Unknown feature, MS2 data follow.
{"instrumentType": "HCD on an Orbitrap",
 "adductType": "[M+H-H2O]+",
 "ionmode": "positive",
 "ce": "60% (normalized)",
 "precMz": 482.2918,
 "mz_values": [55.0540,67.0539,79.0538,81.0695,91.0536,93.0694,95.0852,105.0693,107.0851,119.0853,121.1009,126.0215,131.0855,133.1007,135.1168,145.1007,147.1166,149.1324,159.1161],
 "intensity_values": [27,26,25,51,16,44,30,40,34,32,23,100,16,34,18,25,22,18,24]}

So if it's [M+H-H2O]+, the molecule itself is 482.2918 + 17.0033 = 499.2951 Da.
Tolerance 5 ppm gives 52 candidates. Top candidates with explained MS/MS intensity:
C30H37N5O2 +0.7 ppm, 100%
C22H38F5N5O2 +1.0 ppm, 100%
C26H45NO6S -3.3 ppm, 100%
Fragment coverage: C26H45NO6S equals C30H37N5O2. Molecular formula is C26H45NO6S (-3.3 ppm, RDBE 5).
Product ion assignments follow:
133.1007 C10H13+, loss of C16H31NO5S
126.0215 C2H8NO3S+, loss of C24H36O2
105.0693 C8H9+, loss of C18H35NO5S
93.0694 C7H9+, loss of C19H35NO5S
81.0695 C6H9+, loss of C20H35NO5S
Candidate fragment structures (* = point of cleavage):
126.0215 *NCCS(=O)(=O)O
What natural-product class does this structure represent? Terpenoids / Steroids / Cholane steroids
It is Taurodeoxycholic acid, C26H45NO6S; SMILES string CC(CCC(=O)NCCS(=O)(=O)O)C1CCC2C3CCC4CC(O)CCC4(C)C3CC(O)C12C.
